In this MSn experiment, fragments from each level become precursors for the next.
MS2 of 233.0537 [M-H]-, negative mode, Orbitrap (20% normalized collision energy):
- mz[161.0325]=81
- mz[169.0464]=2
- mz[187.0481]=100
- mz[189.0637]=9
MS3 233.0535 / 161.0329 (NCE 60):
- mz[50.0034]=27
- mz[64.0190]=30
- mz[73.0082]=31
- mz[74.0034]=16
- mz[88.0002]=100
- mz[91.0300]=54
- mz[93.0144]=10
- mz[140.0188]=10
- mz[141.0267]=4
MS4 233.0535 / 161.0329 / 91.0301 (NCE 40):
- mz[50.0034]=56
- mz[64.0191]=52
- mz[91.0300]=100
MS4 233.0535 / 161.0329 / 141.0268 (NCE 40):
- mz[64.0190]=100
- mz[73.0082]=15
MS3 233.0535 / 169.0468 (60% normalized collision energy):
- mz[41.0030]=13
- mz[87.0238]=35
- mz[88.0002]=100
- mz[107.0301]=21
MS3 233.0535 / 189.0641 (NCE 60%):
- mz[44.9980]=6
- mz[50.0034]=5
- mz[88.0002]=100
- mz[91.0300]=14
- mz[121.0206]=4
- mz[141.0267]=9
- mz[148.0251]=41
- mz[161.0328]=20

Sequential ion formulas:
C9H8F3N2O2-, minus C3H4O2 gives C6H4F3N2-, minus CHF3 gives C5H3N2-
C9H8F3N2O2-, minus C3H4O2 gives C6H4F3N2-, minus FH gives C6H3F2N2-
C9H8F3N2O2-, minus CO2 gives C8H8F3N2-
What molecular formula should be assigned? C9H9F3N2O2. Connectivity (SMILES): FC(F)(F)c1cn2c(n1)C(C(=O)O)CCC2.
